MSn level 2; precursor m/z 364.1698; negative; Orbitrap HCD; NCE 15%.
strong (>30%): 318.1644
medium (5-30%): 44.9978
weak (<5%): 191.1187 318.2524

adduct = [M+HCOO]-
formula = C17H25N3OS
rdbe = 7
smiles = c1(OC)cccc(N2CCN(C(=S)NC3CCCC3)CC2)c1
